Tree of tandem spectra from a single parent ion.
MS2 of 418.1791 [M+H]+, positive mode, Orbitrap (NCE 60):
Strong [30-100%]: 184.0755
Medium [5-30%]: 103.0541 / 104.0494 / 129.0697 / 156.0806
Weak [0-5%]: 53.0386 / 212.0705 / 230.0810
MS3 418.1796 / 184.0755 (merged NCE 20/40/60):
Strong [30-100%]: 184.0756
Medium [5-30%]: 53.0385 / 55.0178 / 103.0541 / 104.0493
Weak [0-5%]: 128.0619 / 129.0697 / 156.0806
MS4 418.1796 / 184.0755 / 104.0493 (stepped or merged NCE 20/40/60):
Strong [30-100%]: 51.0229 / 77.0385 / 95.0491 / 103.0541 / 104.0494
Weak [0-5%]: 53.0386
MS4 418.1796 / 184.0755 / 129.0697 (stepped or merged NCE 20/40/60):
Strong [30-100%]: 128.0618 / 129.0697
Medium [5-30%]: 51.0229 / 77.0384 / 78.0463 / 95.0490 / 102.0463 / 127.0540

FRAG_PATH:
C21H28N3O4S+, minus C9H18N2O3S gives C12H10NO+, minus C2HNO gives C10H9+
{"formula": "C21H27N3O4S", "smiles": "CCS(=O)(=O)N(C)C1CCN(C(=O)c2nc(-c3ccccc3)oc2C2CC2)CC1"}
